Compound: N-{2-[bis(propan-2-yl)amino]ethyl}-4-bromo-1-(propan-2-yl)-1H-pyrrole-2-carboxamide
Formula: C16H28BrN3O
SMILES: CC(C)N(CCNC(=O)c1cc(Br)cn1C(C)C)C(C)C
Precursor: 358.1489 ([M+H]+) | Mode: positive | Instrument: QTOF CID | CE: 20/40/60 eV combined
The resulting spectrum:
# DOMINANT [> 30 %]
163.0874 [C9H11N2O+]; 171.9398 [C5H3BrNO+]; 214.9816 [C7H8BrN2O+]; 257.0288 [C10H14BrN2O+]; 358.1494 [C16H29BrN3O+]
# INTERMEDIATE [5–30 %]
102.1285 [C6H16N+]; 120.0456; 135.0562; 136.0638; 143.9449 [C4H3BrN+]; 178.1107 [C10H14N2O+]; 213.9867 [C8H9BrNO+]
